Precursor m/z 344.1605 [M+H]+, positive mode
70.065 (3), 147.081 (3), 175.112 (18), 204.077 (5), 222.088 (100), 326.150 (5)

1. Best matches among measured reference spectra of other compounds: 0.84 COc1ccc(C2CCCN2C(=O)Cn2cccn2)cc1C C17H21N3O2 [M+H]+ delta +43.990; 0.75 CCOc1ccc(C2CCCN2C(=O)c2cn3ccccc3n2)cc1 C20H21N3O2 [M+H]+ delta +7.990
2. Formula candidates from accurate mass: C18H21N3O4 (+0.1 ppm), C9H23FN7O4P (-0.3 ppm), C11H21N9O2S (-1.9 ppm), C13H24F3N3O2S (-2.6 ppm), C19H22FN3S (+4.0 ppm); 26 CHNOPSFCl formulas within 5 ppm
3. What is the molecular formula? C18H21N3O4
4. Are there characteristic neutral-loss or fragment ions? 70.065 = pyrrolinium (proline/pyrrolidine immonium)
5. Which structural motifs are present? carboxylic acid; amide; benzene ring; pyrrolidine; pyrazole
6. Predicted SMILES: CCOc1ccc(C2CCCN2C(=O)Cn2ccc(C(=O)O)n2)cc1
7. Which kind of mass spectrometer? Orbitrap ID-X
8. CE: 20% (normalized)
